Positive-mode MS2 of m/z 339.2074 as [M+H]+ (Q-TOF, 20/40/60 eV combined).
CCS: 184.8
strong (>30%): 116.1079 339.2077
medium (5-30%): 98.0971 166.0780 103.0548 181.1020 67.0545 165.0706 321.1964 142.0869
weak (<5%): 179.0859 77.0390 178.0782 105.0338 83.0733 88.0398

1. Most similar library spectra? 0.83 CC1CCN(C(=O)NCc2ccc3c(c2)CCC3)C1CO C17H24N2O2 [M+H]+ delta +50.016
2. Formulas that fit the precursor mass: C16H29F3N2S (-0.7 ppm), C13H28ClFN6O (+1.2 ppm), C18H27FN2O3 (-1.3 ppm), C21H26N2O2 (+2.1 ppm), C10H26N8O5 (-7.4 ppm); 31 CHNOPSFCl formulas within 10 ppm
3. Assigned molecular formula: C21H26N2O2
4. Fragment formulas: 166.0780 C13H10+; 116.1079 C6H14NO+; 98.0971 C6H12N+
5. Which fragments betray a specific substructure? 77.0390 = phenyl
6. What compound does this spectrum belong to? 1-(2,2-diphenylethyl)-3-[(3-hydroxycyclobutyl)methyl]-3-methylurea
7. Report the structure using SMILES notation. CN(CC1CC(O)C1)C(=O)NCC(c1ccccc1)c1ccccc1
